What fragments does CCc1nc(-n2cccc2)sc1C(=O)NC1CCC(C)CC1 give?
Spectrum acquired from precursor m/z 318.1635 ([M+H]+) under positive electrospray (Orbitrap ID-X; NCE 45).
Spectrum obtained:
m/z	I(rel)
318.1631	0.228
222.0695	0.343
205.0428	0.587
179.0636	1.000
177.0480	0.132
164.0401	0.106
87.0260	0.122
55.0541	0.212
